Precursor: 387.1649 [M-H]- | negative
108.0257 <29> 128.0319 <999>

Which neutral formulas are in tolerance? C17H23F3N4O3 (-0.1 ppm), C20H22F2N4O2 (+2.8 ppm), C19H26F2O6 (+6.3 ppm); 102 CHNOPSFCl formulas within 10 ppm. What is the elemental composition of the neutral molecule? C20H22F2N4O2. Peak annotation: 128.0319 C6H4F2N-. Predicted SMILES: O=C(CN1CCCCC1C(=O)Nc1cc(F)cc(F)c1)NCc1cccnc1. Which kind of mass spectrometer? Bruker timsTOF Pro 2. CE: 40 eV. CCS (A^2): 190.7.
